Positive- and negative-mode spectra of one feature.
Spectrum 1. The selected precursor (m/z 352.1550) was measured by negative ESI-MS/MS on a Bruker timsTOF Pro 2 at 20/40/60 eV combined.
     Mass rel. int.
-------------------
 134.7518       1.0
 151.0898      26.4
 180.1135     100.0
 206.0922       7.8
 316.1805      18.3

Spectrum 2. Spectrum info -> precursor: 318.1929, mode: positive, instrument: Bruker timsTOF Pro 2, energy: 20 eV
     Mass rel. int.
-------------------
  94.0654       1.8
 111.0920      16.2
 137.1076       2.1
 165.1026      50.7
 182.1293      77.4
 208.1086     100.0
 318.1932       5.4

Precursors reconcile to 317.1856 from 352.1550 as [M+Cl]-; 317.1856 from 318.1929 as [M+H]+.
Q: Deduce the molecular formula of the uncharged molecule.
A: C16H23N5O2
Q: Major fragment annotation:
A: from the [M+H]+ precursor, 208.1086 C10H14N3O2+, 182.1293 C9H16N3O+, 165.1026 C9H13N2O+, 111.0920 C6H11N2+
Q: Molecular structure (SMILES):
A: O=c1[nH]nc(CC)c(CC)c1CNC(=O)NCCn1cccc1
